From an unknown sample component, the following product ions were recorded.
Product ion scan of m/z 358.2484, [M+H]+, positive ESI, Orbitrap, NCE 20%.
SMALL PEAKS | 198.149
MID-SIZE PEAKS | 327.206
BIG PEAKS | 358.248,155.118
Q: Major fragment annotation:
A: 327.206 C20H27N2O2+; 155.118 C8H15N2O+
Q: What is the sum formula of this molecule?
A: C21H31N3O2
Q: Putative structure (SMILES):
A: CNC(=O)C1CCN(CC(=O)N2CCC(Cc3ccccc3)CC2)CC1
